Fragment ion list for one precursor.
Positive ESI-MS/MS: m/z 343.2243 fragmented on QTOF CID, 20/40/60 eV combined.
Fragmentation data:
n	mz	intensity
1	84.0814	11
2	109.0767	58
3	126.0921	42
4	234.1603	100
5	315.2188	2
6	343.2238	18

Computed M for [M+H]+: 343.2243 - 1.0073 = 342.2170
For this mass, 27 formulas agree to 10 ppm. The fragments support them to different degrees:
C18H26N6O +0.6 ppm, 100%
C15H27FN6O2 -2.7 ppm, 100%
C16H31N4O2P -4.2 ppm, 100%
C17H30N2O5 +4.5 ppm, 100%
C15H30N6OS -9.2 ppm, 100%
Coverage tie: C18H26N6O and C17H30N2O5. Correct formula C18H26N6O, mass error +0.6 ppm, RDBE 9.
Assigned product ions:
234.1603 C13H20N3O+, loss of C5H7N3
126.0921 C7H12NO+, loss of C11H15N5
109.0767 C6H9N2+, loss of C12H18N4O
84.0814 C5H10N+, loss of C13H17N5O
Cleaved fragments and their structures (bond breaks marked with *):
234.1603 *CC1CCCN1C(=O)CCc1c(C)n[nH]c1C
109.0767 *Cc1c(C)n[nH]c1C
84.0814 *CC1CCCN1*
Our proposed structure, Cc1n[nH]c(C)c1CCC(=O)N1CCCC1Cn1cc(C2CC2)nn1, matches the formula C18H26N6O.
